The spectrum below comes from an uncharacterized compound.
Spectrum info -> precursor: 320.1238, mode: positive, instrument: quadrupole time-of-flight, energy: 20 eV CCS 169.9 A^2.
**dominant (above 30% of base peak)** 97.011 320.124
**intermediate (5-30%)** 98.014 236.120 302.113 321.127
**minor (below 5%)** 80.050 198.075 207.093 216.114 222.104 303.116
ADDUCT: [M+H]+
NEUTRAL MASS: 319.1155
NEUTRAL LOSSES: H2O (water) to 302.113
FORMULA: C16H18FN3OS
SMILES: C1(F)CC(CNC(=O)c2ccccn2)N(Cc2cccs2)C1
